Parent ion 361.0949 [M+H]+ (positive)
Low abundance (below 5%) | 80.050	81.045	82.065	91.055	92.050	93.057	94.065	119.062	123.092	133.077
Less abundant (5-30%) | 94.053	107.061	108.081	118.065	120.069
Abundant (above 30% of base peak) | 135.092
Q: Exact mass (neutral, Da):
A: 360.0868
Q: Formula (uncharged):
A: C14H15F3N4O2S
Q: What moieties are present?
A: sulfonamide; pyridine; imidazole; trifluoromethyl
Q: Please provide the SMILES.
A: O=S(=O)(NCc1cn2c(n1)CCCC2)c1ccc(C(F)(F)F)nc1
Q: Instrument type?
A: Bruker timsTOF Pro 2
Q: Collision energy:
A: 60 eV
Q: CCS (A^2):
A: 183.7
